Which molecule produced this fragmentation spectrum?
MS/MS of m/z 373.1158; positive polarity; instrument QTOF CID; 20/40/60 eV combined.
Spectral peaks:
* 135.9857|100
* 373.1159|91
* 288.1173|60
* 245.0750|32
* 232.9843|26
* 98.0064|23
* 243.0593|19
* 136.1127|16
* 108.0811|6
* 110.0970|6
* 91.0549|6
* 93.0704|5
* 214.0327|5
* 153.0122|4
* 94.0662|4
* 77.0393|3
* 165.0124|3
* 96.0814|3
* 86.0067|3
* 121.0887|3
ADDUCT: [M+H]+
NEUTRAL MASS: 372.1079
FORMULA: C18H20N4OS2
RDBE: 11
GROUPS: amide, tertiary amine, nitrile, piperidine, thiophene, thiazole
SMILES: CN(Cc1nccs1)C1CC12CCN(C(=O)c1sccc1C#N)CC2
